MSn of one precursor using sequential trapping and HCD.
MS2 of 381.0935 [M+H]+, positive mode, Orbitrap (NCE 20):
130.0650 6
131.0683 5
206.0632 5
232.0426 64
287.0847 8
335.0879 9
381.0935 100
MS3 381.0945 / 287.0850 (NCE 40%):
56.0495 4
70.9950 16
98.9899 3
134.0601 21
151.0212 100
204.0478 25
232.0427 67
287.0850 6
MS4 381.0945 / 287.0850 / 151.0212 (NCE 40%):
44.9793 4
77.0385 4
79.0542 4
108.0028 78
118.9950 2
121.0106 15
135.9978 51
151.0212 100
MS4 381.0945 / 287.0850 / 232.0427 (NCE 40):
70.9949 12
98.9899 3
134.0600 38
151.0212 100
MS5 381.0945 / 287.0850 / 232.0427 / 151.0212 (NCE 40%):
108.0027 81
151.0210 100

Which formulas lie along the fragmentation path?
C17H21N2O4S2+, minus C2H6O2S gives C15H15N2O2S+, minus C3H5N gives C12H10NO2S+
What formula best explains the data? C17H20N2O4S2. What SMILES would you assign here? COc1cccc(-c2nc(C)c(C(=O)NC(CCSC)C(=O)O)s2)c1.
